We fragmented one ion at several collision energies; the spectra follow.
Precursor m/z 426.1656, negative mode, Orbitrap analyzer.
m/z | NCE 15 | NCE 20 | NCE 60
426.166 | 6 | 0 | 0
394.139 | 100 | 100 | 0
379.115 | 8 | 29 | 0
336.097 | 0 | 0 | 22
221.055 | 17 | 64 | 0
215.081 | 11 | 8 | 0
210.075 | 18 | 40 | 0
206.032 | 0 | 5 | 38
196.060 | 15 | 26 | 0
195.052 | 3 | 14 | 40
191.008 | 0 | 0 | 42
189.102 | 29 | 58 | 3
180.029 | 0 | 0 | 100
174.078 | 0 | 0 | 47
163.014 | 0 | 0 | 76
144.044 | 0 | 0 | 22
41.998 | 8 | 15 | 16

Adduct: [M-H]-
Fragments: 394.139 C21H20N3O5-; 221.055 C10H9N2O4-; 215.081 C12H11N2O2-; 210.075 C10H12NO4-; 196.060 C9H10NO4-; 195.052 C9H9NO4-; 189.102 C11H13N2O-; 144.044 C9H6NO-
Formula: C22H25N3O6
Smiles: COC(=O)c1cc(OC)c(OC)cc1NC(=O)NCCc1c[nH]c2ccc(OC)cc12
